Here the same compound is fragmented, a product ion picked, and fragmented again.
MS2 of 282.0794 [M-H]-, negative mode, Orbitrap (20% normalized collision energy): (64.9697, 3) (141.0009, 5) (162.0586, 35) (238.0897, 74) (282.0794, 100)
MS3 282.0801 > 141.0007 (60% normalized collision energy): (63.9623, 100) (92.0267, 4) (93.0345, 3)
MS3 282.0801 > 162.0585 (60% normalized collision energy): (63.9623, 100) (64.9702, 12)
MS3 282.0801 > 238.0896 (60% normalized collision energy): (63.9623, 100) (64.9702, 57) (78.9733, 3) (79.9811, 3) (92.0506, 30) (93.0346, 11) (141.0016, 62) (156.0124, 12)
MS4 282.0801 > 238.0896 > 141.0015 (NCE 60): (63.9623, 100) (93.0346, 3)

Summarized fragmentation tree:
C13H16NO4S- -(C7H11NO2)-> C6H5O2S-
C13H16NO4S- -(C7H4O2)-> C6H12NO2S-
C13H16NO4S- -(CO2)-> C12H16NO2S- -(C6H11N)-> C6H5O2S-
formula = C13H17NO4S
smiles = O=C(O)c1cccc(S(=O)(=O)N2CCCCCC2)c1
